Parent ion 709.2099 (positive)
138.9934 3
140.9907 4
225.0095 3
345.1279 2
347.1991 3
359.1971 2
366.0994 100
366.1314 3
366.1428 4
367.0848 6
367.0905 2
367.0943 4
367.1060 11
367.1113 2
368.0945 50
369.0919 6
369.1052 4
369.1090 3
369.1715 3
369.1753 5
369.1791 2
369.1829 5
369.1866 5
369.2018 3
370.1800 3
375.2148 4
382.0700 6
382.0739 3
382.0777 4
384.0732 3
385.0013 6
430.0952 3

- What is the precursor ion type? [2M+Na]+
- Which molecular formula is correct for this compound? C18H18ClN3O2
- Structure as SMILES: NC(=O)c1ccc(N2CCCC2)c(NC(=O)c2ccc(Cl)cc2)c1
- Instrument: Bruker timsTOF Pro 2
- Energy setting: 40 eV
- CCS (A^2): 279.7
